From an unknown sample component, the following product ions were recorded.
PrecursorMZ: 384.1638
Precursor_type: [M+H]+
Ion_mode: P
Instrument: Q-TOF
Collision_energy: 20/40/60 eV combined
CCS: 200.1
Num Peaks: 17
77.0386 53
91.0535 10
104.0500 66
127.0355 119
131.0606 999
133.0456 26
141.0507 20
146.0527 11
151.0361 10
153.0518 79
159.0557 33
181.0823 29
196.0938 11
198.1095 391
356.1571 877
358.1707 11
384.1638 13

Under [M+H]+, neutral M equals 384.1638 - 1.0073 = 383.1565 Da.
formula_candidates=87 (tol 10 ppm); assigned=C20H19F2N5O; error=+2.0 ppm; rdbe=13
Working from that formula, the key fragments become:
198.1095 C11H14F2N+, loss of C9H6N4O
153.0518 C9H7F2+, loss of C11H13N5O
127.0355 C7H5F2+, loss of C13H15N5O
104.0500 C7H6N+, loss of C13H14F2N4O
77.0386 C6H5+, loss of C14H15F2N5O; phenyl
Structural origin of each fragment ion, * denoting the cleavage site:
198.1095 *N1CCC(c2cccc(F)c2F)CC1
127.0355 *C(*)c1cccc(F)c1F
77.0386 *c1ccc(*)cc1
Confirmed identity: 1-[4-(2,3-difluorophenyl)piperidin-1-yl]-2-[4-(1H-1,2,3,4-tetrazol-1-yl)phenyl]ethan-1-one, C20H19F2N5O, O=C(Cc1ccc(-n2cnnn2)cc1)N1CCC(c2cccc(F)c2F)CC1
